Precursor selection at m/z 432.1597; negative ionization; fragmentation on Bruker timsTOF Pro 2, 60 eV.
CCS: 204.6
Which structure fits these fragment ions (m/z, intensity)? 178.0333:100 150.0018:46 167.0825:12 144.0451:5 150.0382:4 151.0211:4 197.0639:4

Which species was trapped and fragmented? [M-H]-. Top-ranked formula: C21H27N3O5S. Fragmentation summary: 178.0333 C9H8NOS-, 167.0825 C8H11N2O2-, 151.0211 C8H7OS-, 150.0382 C8H8NS-, 150.0018 C7H4NOS-. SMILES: CCOC(=O)c1c(NC(=O)CN2C(=O)NC3(CCCCC3)C2=O)sc2c1CCCC2.
